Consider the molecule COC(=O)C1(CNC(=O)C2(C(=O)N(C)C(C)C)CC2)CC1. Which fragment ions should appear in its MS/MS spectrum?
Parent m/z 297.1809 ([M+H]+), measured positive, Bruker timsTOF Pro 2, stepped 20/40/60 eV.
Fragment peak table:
94.029 [81] <C5H4NO+>
99.045 [20] <C5H7O2+>
113.060 [24] <C6H9O2+>
125.072 [31] <C6H9N2O+>
167.119 [21] <C9H15N2O+>
168.103 [63] <C9H14NO2+>
192.066 [100] <C10H10NO3+>
223.108 [65] <C11H15N2O3+>
224.093 [21] <C11H14NO4+>
255.135 [23] <C12H19N2O4+>
265.155 [39] <C14H21N2O3+>
297.181 [38] <C15H25N2O4+>
